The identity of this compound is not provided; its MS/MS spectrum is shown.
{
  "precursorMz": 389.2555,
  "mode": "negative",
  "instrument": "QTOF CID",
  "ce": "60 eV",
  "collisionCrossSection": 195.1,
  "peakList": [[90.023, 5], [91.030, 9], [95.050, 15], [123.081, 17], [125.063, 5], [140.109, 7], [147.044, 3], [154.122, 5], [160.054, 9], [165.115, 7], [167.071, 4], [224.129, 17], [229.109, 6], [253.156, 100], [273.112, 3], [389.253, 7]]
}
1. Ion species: [M-H]-
2. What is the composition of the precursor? C21H33N4O3-
3. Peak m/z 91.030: C5H3N2-
4. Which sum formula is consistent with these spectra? C21H34N4O3
5. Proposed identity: 4-(2-{4-[(1-tert-butyl-1H-pyrazol-4-yl)methyl]piperazin-1-yl}-2-oxoethyl)cyclohexane-1-carboxylic acid
6. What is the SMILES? CC(C)(C)n1cc(CN2CCN(C(=O)CC3CCC(C(=O)O)CC3)CC2)cn1
